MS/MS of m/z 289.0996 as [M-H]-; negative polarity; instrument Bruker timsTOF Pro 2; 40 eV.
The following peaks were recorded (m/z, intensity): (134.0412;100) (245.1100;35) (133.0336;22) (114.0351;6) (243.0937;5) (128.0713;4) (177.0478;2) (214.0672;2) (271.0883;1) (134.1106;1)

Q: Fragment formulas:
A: 245.1100 C14H14FN2O-; 243.0937 C14H12FN2O-; 134.0412 C8H5FN-; 133.0336 C8H4FN-; 114.0351 C8H4N-
Q: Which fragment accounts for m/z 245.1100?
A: C14H14FN2O-
Q: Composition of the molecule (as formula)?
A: C15H15FN2O3
Q: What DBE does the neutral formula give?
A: 9
Q: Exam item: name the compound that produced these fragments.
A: 1-(4-fluoro-1H-indole-2-carbonyl)piperidine-4-carboxylic acid
Q: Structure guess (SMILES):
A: C1CC(C(=O)O)CCN1C(=O)c1cc2c(F)cccc2[nH]1
